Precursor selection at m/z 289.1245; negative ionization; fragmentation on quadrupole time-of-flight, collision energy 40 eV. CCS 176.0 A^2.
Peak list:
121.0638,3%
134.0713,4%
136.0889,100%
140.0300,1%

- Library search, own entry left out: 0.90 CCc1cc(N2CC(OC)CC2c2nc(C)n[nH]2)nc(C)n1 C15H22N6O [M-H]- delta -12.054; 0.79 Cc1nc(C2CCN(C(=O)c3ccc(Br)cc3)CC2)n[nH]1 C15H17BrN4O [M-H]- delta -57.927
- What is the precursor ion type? [M-H]-
- What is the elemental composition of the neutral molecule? C13H18N6S
- MS2 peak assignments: 136.0889 C7H10N3-, 134.0713 C7H8N3-, 121.0638 C6H7N3-
- Unsaturation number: 8
- Notes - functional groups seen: piperidine; pyrazole
- Output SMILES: Nc1cc(C2CCN(c3nc(C4CC4)ns3)CC2)n[nH]1
